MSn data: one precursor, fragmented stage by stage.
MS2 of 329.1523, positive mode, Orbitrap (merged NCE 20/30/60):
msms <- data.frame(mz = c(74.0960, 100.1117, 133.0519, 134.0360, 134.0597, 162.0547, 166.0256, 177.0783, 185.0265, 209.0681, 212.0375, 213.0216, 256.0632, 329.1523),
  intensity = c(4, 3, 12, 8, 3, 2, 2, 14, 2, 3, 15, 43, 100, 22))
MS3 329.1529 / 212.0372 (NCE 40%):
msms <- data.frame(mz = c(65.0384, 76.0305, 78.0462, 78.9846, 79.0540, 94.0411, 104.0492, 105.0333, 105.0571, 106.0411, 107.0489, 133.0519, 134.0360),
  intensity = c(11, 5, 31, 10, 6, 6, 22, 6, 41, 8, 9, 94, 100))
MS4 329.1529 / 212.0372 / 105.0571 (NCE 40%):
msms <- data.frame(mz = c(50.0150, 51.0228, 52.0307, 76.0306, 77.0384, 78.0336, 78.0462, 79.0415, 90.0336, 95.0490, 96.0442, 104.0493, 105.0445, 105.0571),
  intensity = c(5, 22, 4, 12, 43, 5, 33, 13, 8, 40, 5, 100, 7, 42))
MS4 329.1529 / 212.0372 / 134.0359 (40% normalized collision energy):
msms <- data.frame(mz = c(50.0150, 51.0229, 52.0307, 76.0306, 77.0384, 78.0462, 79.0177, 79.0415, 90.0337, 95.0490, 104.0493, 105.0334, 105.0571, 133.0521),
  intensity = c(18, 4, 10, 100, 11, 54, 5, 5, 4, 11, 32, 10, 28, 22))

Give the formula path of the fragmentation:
C15H25N2O4S+, minus C6H15NO gives C9H10NO3S+, minus C2H3O3S gives C7H7N+
C15H25N2O4S+, minus C6H15NO gives C9H10NO3S+, minus CH4NOS gives C8H6O2+
{"adduct": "[M+H]+", "formula": "C15H24N2O4S", "smiles": "CCN(CC)CCNC(=O)c1cc(S(C)(=O)=O)ccc1OC", "name": "tiapride"}
